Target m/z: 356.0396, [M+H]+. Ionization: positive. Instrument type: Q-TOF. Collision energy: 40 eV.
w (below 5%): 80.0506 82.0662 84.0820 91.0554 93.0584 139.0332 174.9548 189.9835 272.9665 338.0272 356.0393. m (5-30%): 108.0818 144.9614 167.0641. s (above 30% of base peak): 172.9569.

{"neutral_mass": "355.0313", "precursor_ion": "C15H16Cl2N3OS+", "fragments": "167.0641 C8H11N2S+; 144.9614 C6H3Cl2+; 84.0820 C5H10N+", "diagnostic_ions": "84.0820 = tetrahydropyridinium (piperidine type)", "formula": "C15H15Cl2N3OS", "rdbe": "9", "groups": "amide; secondary amine; benzene ring; piperidine; thiazole; aryl chloride", "smiles": "O=C(Nc1ncc(C2CCNCC2)s1)c1cc(Cl)ccc1Cl"}
